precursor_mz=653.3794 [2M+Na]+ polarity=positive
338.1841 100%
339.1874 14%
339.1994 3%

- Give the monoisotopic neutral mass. 315.1947
- Formula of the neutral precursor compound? C18H25N3O2
- Which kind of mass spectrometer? Bruker timsTOF Pro 2
- Which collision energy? 60 eV
- Collision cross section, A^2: 233.5
